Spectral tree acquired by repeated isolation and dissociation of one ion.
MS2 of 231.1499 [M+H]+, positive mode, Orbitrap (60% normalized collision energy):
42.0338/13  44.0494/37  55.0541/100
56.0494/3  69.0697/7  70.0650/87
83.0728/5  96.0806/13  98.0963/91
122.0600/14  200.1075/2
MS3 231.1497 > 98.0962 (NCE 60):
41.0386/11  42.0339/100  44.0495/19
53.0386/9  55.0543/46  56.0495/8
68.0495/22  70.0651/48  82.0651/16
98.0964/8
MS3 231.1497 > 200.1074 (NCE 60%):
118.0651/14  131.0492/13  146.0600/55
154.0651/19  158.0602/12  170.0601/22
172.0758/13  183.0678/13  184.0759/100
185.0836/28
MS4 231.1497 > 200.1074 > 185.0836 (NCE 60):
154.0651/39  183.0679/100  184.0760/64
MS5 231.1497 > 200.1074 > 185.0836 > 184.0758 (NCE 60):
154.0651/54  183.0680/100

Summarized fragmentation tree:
C14H19N2O+ -(C8H7NO)-> C6H12N+
C14H19N2O+ -(CH5N)-> C13H14NO+ -(CH3)-> C12H11NO+ -(H)-> C12H10NO+
1. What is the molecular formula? C14H18N2O
2. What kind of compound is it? Organoheterocyclic compounds > Indoles and derivatives > Hydroxyindoles
3. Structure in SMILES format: CN1CCC(c2c[nH]c3ccc(O)cc23)CC1
